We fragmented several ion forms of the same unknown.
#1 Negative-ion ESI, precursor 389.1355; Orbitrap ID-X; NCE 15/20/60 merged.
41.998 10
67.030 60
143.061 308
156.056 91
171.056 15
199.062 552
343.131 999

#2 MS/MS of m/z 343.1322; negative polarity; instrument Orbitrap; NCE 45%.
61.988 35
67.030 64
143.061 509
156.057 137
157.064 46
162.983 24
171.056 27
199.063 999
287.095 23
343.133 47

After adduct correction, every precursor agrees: 344.1373 from 389.1355 as [M+HCOO]-, 344.1395 from 343.1322 as [M-H]-.
- Assigned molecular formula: C19H16N6O
- Interpreted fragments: from the [M+HCOO]- precursor, 343.131 C19H15N6O-; 199.062 C10H7N4O-; 156.056 C9H6N3-; 143.061 C9H7N2-; 67.030 C3H3N2-
- Structure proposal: Cc1nc(-c2cccc(NC(=O)c3ccc(-n4ccnc4)cc3)c2)n[nH]1
